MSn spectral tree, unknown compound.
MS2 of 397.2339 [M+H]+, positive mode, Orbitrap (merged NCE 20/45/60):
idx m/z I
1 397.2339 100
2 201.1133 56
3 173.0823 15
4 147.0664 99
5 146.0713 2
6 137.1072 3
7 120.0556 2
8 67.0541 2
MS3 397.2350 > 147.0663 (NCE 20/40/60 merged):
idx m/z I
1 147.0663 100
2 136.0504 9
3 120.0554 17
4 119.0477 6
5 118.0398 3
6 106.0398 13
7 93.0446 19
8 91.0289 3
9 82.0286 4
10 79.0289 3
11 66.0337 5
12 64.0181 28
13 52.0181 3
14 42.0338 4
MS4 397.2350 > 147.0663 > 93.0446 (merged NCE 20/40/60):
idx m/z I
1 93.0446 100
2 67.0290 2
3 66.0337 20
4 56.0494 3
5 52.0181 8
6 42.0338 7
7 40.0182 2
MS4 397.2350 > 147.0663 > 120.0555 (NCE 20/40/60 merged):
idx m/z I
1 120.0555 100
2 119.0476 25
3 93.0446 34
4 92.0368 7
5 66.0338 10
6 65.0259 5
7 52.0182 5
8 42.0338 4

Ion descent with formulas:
C21H29N6O2+ -(C14H22N2O2)-> C7H7N4+ -(C2H2N2)-> C5H5N2+
C21H29N6O2+ -(C14H22N2O2)-> C7H7N4+ -(CHN)-> C6H6N3+
{"formula": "C21H28N6O2", "smiles": "CC(=O)N1CCN(CC#CCOC2CCN(c3nccn4nccc34)CC2)CC1"}
